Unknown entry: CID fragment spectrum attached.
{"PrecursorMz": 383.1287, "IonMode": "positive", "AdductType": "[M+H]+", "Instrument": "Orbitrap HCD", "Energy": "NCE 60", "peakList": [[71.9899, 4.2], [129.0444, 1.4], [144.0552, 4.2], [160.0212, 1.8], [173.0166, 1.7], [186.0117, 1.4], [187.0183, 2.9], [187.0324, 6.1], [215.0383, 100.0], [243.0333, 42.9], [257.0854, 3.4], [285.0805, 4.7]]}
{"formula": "C18H18N6O2S", "smiles": "Cc1cc(NC(=O)CSc2nnc3c4ccccc4n(C(C)C)c3n2)no1", "name": "2-(9-Isopropyl-9H-1,3,4,9-tetraaza-fluoren-2-ylsulfanyl)-N-(5-methyl-isoxazol-3-yl)-acetamide"}
